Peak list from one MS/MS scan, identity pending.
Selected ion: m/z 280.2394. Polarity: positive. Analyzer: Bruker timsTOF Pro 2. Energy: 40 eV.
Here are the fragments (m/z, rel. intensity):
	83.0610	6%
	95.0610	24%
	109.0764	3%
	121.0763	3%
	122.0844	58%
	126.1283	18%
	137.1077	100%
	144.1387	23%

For [M+H]+ the neutral molecule weighs 280.2394 - 1.0073 = 279.2321.
10 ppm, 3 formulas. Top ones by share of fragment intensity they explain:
C13H30FN3O2 -0.3 ppm, 10%
C16H29N3O +3.8 ppm, 100%
C9H26FN9 +9.3 ppm, 33%
C16H29N3O explains the most fragment signal, so it is taken as the formula (+3.8 ppm, 4 rings plus double bonds).
Top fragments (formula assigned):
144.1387 C8H18NO+, loss of C8H12N2
137.1077 C8H13N2+, loss of C8H17NO
126.1283 C8H16N+, loss of C8H14N2O
122.0844 C7H10N2+, loss of C9H20NO
83.0610 C4H7N2+, loss of C12H23NO
Conclusion: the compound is CC1(C)CC(O)CCN(Cc2c[nH]nc2C(C)(C)C)C1, formula C16H29N3O.
